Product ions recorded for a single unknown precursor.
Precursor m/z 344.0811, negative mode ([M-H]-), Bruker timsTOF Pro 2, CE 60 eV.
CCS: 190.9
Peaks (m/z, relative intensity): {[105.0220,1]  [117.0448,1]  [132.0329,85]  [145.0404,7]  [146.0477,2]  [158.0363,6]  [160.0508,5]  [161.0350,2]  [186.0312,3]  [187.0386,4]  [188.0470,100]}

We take [M-H]-, so the intact neutral weighs 344.0811 + 1.0073 = 345.0884 Da.
Formula: C17H16ClN3O3, +1.0 ppm, RDBE 11 (one of 82 candidates at 10 ppm).
Major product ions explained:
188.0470 C9H6N3O2-, loss of C8H9ClO
160.0508 C8H6N3O-, loss of C9H9ClO2
158.0363 C8H4N3O-, loss of C9H11ClO2
145.0404 C8H5N2O-, loss of C9H10ClNO2
What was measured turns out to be COC(CNC(=O)c1ccc2[nH]c(=O)[nH]c2c1)c1cccc(Cl)c1, i.e. C17H16ClN3O3.
